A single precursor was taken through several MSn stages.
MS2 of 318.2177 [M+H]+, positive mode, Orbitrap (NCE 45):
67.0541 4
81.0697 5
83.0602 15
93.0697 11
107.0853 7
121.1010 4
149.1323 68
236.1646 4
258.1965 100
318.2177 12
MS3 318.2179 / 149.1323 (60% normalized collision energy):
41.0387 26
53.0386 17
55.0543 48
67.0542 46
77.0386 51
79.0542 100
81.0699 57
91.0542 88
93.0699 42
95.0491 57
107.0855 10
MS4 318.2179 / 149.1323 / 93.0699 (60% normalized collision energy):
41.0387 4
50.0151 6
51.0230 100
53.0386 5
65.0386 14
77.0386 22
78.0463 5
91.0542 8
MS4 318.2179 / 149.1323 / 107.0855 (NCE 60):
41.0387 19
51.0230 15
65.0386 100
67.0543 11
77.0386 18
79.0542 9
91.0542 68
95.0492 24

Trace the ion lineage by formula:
C18H28N3O2+, minus C7H11N3O2 gives C11H17+, minus C4H8 gives C7H9+
C18H28N3O2+, minus C7H11N3O2 gives C11H17+, minus C3H6 gives C8H11+
formula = C18H27N3O2
name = M2 ion channel blocker
smiles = COC(=O)C(CC1C=NC=N1)NCC12CC3CC(CC(C3)C1)C2
